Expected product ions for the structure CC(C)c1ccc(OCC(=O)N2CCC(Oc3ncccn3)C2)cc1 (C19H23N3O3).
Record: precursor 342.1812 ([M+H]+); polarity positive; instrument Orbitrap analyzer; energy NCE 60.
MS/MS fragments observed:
large (30-100%) | 70.065 [C4H8N+]	91.054 [C7H7+]	93.069 [C7H9+]	97.039 [C4H5N2O+]	107.049 [C7H7O+]	137.096 [C9H13O+]	147.091	149.096 [C10H13O+]
medium (5-30%) | 69.057 [C4H7N+]	79.054 [C6H7+]	111.067 [C6H9NO+]	121.101 [C9H13+]
